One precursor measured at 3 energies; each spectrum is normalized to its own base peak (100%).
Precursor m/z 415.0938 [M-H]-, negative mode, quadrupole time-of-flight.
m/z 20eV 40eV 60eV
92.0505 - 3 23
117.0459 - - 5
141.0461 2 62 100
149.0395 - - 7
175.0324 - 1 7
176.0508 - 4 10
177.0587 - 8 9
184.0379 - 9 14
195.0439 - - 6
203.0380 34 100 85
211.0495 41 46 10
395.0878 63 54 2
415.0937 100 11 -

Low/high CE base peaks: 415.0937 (C19H11F4N6O-) / 141.0461 (C9H5N2-).
Fragment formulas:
395.0878 C19H10F3N6O-; 203.0380 C9H4FN4O-; 141.0461 C9H5N2-; 92.0505 C6H6N-
Neutral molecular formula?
C19H12F4N6O
What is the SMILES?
O=C(Nc1ccc(-c2nc[nH]n2)cc1F)c1cnn(-c2ccccc2)c1C(F)(F)F
